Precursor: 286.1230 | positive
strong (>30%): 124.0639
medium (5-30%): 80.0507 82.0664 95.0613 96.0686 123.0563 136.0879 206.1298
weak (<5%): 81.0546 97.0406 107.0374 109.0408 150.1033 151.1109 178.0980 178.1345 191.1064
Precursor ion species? [M+H]+
Formula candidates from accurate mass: C12H19N3O3S (+3.5 ppm), C10H21F2N3S2 (+4.3 ppm), C11H22Cl2FN3 (-6.2 ppm), C9H17F2N3O5 (+7.4 ppm); 30 CHNOPSFCl formulas within 10 ppm
What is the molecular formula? C12H19N3O3S
Which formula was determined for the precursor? C12H20N3O3S+
What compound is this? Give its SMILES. O=S(C)(=O)C(C)C(=O)Nc1cnc(C(C)(C)C)nc1
Instrument: Bruker timsTOF Pro 2
CE: 40 eV
Collision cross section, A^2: 169.8
